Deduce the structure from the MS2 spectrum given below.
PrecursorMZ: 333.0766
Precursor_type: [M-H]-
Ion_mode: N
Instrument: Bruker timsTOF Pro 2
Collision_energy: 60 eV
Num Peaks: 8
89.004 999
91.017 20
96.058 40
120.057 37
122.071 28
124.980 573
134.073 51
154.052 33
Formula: C15H15ClN4O3
Smiles: Cc1nc2n(n1)CC(NC(=O)c1cc(Cl)c3c(c1)OCO3)CC2
